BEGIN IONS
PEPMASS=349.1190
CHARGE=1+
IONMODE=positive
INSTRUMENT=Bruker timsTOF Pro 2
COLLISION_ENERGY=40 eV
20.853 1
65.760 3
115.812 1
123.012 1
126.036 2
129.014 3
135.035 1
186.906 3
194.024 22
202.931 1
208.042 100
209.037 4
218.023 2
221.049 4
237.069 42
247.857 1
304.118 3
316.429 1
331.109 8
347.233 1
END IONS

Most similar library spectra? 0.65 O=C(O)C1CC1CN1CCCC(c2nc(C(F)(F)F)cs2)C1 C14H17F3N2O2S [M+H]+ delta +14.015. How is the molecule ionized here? [M+H]+. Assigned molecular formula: C15H19F3N2O2S. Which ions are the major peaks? 331.109 C15H18F3N2OS+, 237.069 C11H13N2O2S+, 208.042 C10H10NO2S+. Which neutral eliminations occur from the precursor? H2O (water) to 331.109. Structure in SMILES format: O=C(N1CCCC(c2nc(C(F)(F)F)cs2)C1)C1(O)CCCC1.
